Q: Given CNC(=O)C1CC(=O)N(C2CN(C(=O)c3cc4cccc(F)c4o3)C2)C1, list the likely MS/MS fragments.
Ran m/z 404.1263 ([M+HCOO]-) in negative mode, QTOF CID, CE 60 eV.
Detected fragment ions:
Minor (below 5%) at m/z 89.003; 124.042.
Intermediate (5-30%) at m/z 135.025.
Dominant (above 30% of base peak) at m/z 84.046 [C4H6NO-]; 112.041 [C5H6NO2-].
CCS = 195.8
